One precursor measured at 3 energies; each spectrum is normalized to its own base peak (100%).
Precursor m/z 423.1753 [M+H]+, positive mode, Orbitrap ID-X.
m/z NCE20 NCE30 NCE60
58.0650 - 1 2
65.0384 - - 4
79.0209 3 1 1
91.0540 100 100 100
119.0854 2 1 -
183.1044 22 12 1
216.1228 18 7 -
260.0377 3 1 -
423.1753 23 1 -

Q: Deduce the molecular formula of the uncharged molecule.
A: C24H26N2O3S
Q: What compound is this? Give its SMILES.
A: CCCCN(Cc1ccccc1)C(=O)c1ccc(S(=O)(=O)Nc2ccccc2)cc1
